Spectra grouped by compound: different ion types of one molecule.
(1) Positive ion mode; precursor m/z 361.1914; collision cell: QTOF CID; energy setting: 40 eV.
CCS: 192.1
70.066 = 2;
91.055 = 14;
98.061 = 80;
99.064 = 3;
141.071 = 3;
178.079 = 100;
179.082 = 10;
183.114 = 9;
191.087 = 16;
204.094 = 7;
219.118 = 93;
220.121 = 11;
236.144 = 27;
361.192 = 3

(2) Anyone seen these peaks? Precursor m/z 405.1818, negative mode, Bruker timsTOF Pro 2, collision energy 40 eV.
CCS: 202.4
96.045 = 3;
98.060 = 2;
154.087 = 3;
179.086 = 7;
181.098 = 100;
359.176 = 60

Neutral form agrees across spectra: 360.1841 from 361.1914 as [M+H]+; 360.1836 from 405.1818 as [M+HCOO]-.
1. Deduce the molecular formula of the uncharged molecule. C23H24N2O2
2. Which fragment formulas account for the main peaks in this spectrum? from the [M+HCOO]- precursor, 359.176 C23H23N2O2-, 181.098 C9H13N2O2-, 179.086 C14H11-
3. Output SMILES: N(CC1CC2c3ccccc3C1c1ccccc12)C(=O)C1CCCC(=O)N1
